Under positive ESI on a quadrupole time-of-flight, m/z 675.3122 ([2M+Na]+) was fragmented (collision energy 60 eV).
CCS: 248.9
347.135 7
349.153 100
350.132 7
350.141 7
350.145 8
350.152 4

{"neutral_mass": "326.1630", "formula": "C19H22N2O3", "fragments": "349.153 C19H22N2NaO3+"}
